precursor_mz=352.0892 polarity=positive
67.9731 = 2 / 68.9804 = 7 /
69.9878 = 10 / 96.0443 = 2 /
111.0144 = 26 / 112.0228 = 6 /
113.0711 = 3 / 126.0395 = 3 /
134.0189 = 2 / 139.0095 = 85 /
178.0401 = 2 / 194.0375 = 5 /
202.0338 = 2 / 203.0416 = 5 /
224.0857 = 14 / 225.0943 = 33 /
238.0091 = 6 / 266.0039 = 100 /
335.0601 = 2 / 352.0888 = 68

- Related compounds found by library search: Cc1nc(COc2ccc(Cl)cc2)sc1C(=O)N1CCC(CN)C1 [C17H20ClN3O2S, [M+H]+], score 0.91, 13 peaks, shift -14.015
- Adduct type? [M+H]+
- Formula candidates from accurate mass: C19H11F2N3O2 (0.0 ppm), C16H18ClN3O2S (+3.1 ppm), C12H17NO11 (+5.0 ppm), C11H15F6N3OS (-5.9 ppm); 108 CHNOPSFCl formulas within 10 ppm
- What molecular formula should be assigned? C16H18ClN3O2S
- Major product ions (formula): 266.0039 C12H9ClNO2S+, 238.0091 C11H9ClNOS+, 224.0857 C10H14N3OS+, 194.0375 C8H8N3OS+, 112.0228 C5H6NS+, 111.0144 C5H5NS+
- Substructures: amide, primary amine, benzene ring, pyrrolidine, thiazole, aryl chloride
- Molecular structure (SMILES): Cc1nc(COc2ccc(Cl)cc2)sc1C(=O)N1CCC(N)C1
- What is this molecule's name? (3S)-1-{2-[(4-chlorophenoxy)methyl]-4-methyl-1,3-thiazole-5-carbonyl}pyrrolidin-3-amine
- Instrument: Bruker timsTOF Pro 2
- Energy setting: 20/40/60 eV combined
- Collision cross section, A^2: 188.6
